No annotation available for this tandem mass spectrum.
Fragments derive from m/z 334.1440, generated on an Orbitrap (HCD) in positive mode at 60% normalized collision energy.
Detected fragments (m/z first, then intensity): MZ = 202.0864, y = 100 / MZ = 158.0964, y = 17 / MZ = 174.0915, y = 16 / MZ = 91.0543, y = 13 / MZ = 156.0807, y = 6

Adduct [M+H]+ -> M = 334.1440 - 1.0073 = 333.1367 Da
5 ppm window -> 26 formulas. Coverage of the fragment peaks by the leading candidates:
C21H19NO3 +0.7 ppm, 100%
C14H19N7OS -1.4 ppm, 100%
C11H17F2N7O3 +1.9 ppm, 100%
C18H20FNO4 -2.7 ppm, 100%
Rather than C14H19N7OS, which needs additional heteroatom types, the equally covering C21H19NO3 is selected (+0.7 ppm, RDBE 13).
Identify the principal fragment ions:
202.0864 C12H12NO2+, loss of C9H8O
174.0915 C11H12NO+, loss of C10H8O2
158.0964 C11H12N+, loss of C10H8O3
156.0807 C11H10N+, loss of C10H10O3
91.0543 C7H7+, loss of C14H13NO3
Observed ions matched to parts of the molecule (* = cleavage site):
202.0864 *OC(=O)c1cc(C)nc2ccc(C)cc12
158.0964 *c1cc(C)nc2ccc(C)cc12
156.0807 *c1cc(C)nc2ccc(C)cc12
Pretty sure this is Cc1ccc2nc(C)cc(C(=O)OC(C)C(=O)c3ccccc3)c2c1 - formula checks out as C21H19NO3.
